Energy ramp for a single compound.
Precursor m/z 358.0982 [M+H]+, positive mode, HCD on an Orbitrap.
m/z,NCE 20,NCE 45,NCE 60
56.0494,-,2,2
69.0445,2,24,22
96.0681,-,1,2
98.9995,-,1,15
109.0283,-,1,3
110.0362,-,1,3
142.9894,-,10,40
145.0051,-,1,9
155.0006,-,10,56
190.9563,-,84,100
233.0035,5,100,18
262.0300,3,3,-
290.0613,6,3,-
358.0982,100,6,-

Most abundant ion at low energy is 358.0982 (C15H21ClN3O3S+); at high energy it is 190.9563 (C6H4ClO3S+).
FORMULA	C15H20ClN3O3S
SMILES	CCCOc1cc(S(=O)(=O)NCCCn2ccnc2)ccc1Cl
